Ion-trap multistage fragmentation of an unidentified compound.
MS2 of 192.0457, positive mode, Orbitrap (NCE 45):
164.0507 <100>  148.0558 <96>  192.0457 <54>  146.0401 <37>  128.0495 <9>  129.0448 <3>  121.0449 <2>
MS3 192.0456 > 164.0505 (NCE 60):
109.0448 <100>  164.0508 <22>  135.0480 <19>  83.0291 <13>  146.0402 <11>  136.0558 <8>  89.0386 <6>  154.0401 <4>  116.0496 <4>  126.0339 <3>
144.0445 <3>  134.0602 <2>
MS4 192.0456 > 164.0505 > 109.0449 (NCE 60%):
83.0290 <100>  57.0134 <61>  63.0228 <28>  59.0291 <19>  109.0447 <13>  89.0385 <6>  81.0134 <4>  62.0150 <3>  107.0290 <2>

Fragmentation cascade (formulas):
C10H7FNO2+ -(CO)-> C9H7FNO+ -(C2HNO)-> C7H6F+
Adduct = [M+H]+
Formula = C10H6FNO2
Smiles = O=C(O)c1cnc2ccc(F)cc2c1
